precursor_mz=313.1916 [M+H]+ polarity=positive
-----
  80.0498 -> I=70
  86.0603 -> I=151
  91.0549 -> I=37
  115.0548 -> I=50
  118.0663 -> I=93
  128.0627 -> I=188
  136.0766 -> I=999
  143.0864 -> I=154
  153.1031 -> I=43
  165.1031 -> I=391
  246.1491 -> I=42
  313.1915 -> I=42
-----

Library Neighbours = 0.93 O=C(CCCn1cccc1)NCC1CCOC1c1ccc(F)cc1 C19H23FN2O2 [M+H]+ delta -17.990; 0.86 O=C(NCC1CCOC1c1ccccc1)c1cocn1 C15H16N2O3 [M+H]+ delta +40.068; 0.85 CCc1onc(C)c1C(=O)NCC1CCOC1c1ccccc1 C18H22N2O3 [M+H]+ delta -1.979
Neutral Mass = 312.1838
Candidate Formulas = C19H24N2O2 (+1.7 ppm), C13H26F2N2O4 (-5.6 ppm), C11H29ClN6S (-6.3 ppm), C14H30FO4P (-7.2 ppm), C14H22F2N6 (-9.9 ppm); 26 CHNOPSFCl formulas within 10 ppm
Formula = C19H24N2O2
Fragments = 165.1031 C9H13N2O+, 136.0766 C8H10NO+, 128.0627 C10H8+
Diagnostic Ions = 91.0549 = benzyl/tropylium
Name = N-{[(2S,3R)-2-phenyloxolan-3-yl]methyl}-4-(1H-pyrrol-1-yl)butanamide
Smiles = C(CC(=O)NCC1CCOC1c1ccccc1)Cn1cccc1
Instrument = Bruker timsTOF Pro 2
Collision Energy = 20/40/60 eV combined
Ccs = 174.6
